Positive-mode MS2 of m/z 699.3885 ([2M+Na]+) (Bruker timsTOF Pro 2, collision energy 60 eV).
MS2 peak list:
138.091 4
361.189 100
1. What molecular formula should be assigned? C21H26N2O2
2. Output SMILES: CC(NC(=O)N(C)CC1CC(O)C1)c1ccc(-c2ccccc2)cc1
